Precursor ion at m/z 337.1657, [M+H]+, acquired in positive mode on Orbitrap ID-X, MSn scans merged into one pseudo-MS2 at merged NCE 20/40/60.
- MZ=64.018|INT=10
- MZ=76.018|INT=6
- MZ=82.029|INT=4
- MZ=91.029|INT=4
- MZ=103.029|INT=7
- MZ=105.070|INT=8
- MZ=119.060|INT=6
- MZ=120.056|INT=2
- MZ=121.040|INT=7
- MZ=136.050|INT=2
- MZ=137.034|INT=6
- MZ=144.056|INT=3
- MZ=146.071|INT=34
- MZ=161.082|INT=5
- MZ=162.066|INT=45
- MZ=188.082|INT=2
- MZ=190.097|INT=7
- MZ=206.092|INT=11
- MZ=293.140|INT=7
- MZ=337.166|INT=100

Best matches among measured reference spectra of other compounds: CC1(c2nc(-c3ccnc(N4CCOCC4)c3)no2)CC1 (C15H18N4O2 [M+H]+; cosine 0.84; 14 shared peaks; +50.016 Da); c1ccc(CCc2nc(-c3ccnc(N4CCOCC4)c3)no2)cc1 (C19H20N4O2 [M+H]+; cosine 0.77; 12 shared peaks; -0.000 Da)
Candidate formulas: C19H20N4O2 (-0.6 ppm), C13H26Cl2N6 (-3.5 ppm), C8H23ClF2N8O2 (-4.9 ppm); 22 CHNOPSFCl formulas within 5 ppm
What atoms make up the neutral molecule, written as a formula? C19H20N4O2
Annotate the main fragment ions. 293.140 C17H17N4O+; 162.066 C8H8N3O+; 105.070 C8H9+; 103.029 C6H3N2+; 76.018 C5H2N+
Give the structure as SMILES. n1c(-c2ccnc(N3CCOCC3)c2)noc1Cc1ccc(C)cc1
Proposed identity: 4-(4-{5-[(4-METHYLPHENYL)METHYL]-1,2,4-OXADIAZOL-3-YL}PYRIDIN-2-YL)MORPHOLINE
